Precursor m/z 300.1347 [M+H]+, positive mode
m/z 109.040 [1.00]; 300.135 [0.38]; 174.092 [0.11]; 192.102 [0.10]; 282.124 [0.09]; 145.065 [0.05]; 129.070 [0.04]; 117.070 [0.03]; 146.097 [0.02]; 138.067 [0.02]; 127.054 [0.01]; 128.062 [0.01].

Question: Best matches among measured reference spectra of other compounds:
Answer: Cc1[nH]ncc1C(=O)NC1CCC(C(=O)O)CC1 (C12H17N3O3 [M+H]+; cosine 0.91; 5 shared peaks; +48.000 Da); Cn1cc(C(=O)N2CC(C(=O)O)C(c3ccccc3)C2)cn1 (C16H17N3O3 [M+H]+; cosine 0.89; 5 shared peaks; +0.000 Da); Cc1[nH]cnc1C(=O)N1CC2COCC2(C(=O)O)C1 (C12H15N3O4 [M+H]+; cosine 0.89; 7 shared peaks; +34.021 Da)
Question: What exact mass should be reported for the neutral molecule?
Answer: 299.1270
Question: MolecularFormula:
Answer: C16H17N3O3
Question: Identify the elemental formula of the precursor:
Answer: C16H18N3O3+
Question: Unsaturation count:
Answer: 10
Question: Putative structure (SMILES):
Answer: Cc1cc(C(=O)N2CC(C(=O)O)C(c3ccccc3)C2)n[nH]1
Question: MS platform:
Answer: Bruker timsTOF Pro 2
Question: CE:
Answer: stepped 20/40/60 eV
Question: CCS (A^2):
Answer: 170.8
